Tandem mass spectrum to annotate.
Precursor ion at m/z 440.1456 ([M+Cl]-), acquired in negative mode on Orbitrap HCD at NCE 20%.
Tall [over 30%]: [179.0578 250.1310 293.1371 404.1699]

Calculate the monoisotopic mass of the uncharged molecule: 405.1761. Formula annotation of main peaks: 404.1699 C17H22N7O5-; 293.1371 C12H17N6O3-; 250.1310 C11H16N5O2-; 179.0578 C7H7N4O2-. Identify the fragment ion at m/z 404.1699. C17H22N7O5-. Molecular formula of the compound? C17H23N7O5. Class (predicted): Carboxylic acids and derivatives / Amino acids, peptides, and analogues. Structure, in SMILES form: O=C(NC(Cc1cnc[nH]1)C(=O)N1CCCC1C(N)=O)C1CC(=O)N(C)C(=O)N1. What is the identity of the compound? Taltirelin.
